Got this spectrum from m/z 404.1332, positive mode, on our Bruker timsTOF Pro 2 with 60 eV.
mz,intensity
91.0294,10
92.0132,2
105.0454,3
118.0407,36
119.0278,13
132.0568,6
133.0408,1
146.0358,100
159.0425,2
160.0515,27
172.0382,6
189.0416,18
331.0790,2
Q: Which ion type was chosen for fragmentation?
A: [M+H]+
Q: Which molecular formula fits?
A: C19H16F3N5O2
Q: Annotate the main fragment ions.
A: 189.0416 C8H5N4O2+
Q: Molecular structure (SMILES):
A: NC(=O)c1cnn2c(C(=O)NC3(c4cccc(C(F)(F)F)c4)CCC3)ccnc12
